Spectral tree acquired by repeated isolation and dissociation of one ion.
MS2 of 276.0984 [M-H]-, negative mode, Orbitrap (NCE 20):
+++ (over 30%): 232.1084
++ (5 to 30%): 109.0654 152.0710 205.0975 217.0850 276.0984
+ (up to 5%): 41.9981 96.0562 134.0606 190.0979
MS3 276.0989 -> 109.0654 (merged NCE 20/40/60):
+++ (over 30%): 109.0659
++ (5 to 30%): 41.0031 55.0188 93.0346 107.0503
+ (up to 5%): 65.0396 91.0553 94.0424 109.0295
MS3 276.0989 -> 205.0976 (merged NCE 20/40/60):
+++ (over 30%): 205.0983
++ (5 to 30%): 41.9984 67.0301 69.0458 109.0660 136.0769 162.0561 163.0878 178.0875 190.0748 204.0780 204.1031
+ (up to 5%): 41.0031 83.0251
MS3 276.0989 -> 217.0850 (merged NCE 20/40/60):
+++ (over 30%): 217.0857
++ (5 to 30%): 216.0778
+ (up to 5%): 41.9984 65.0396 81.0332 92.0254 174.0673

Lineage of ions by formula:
C13H14N3O4- -(C6H5N3O3)-> C7H9O-
C13H14N3O4- -(C2H3O2)-> C11H11N3O2-
formula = C13H15N3O4
smiles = Cc1oc(C)c(C(=O)Nc2cnn(CC(=O)O)c2)c1C
name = 2-[4-(2,4,5-trimethylfuran-3-amido)-1H-pyrazol-1-yl]acetic acid
